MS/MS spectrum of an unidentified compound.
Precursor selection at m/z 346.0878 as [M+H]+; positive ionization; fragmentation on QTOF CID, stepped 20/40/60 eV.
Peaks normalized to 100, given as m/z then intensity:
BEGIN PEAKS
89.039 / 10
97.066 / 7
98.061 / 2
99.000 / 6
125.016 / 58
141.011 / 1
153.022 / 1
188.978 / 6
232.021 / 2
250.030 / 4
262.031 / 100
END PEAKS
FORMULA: C15H20ClNO4S
NAME: 4-(2-chloro-6-methylbenzenesulfonyl)-1,8-dioxa-4-azaspiro[5.5]undecane
SMILES: Cc1cccc(Cl)c1S(=O)(=O)N1CCOC2(CCCOC2)C1
